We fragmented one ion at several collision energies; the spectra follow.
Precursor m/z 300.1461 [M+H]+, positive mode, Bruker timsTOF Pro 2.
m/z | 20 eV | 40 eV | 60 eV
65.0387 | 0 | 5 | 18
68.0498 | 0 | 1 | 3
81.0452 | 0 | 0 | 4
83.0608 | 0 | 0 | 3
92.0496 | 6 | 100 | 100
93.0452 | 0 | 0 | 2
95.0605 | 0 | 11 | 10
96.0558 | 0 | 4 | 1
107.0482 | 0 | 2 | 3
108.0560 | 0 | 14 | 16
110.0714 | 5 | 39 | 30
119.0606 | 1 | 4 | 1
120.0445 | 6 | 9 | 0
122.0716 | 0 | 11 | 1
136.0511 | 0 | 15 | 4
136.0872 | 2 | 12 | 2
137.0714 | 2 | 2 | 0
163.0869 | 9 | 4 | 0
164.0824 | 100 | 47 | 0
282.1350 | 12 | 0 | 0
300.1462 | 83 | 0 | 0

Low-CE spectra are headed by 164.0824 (C8H10N3O+); high-CE spectra are headed by 92.0496 (C6H6N+).
fragments: 282.1350 C15H16N5O+, 164.0824 C8H10N3O+, 136.0872 C7H10N3+, 136.0511 C6H6N3O+, 122.0716 C6H8N3+, 110.0714 C5H8N3+, 108.0560 C5H6N3+, 95.0605 C5H7N2+
formula: C15H17N5O2
smiles: c1c(N2CCC(NC(=O)c3cccc(C)n3)C2=O)cnn1C
name: 6-methyl-N-[1-(1-methyl-1H-pyrazol-4-yl)-2-oxopyrrolidin-3-yl]pyridine-2-carboxamide
